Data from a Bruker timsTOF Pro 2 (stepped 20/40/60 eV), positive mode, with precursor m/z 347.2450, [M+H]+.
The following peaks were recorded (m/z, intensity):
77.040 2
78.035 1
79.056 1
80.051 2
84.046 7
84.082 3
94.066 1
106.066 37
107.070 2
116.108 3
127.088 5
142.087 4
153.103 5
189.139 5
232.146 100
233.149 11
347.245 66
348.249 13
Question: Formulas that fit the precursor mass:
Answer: C19H30N4O2 (+2.4 ppm), C12H27FN10O (+6.9 ppm), C14H28F2N8 (-8.0 ppm); 16 CHNOPSFCl formulas within 10 ppm
Question: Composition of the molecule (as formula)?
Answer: C19H30N4O2
Question: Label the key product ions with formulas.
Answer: 232.146 C13H18N3O+; 189.139 C12H17N2+; 153.103 C8H13N2O+; 142.087 C7H12NO2+; 127.088 C6H11N2O+; 106.066 C7H8N+; 84.082 C5H10N+; 84.046 C4H6NO+
Question: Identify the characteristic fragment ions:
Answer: 84.082 = tetrahydropyridinium (piperidine type)
Question: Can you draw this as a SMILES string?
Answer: CC1CN(C(=O)NC2CCN(C(C)c3ccncc3)CC2)C(C)CO1
